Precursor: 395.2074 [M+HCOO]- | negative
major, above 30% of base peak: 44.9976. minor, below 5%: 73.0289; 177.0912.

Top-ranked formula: C20H30O5
Formula, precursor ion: C21H31O7-
Equivalents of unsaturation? 6
Q: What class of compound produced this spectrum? Lipids and lipid-like molecules > Prenol lipids > Diterpenoids
NP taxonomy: Terpenoids / Diterpenoids
Putative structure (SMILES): C1CC2C(=C)C(=O)C3(C(O)CC4C(C)(C)CCC(O)C4(CO)C13)C2O
What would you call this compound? kamebakaurin
Which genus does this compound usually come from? Isodon
Instrument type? Orbitrap ID-X
Collision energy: NCE 60
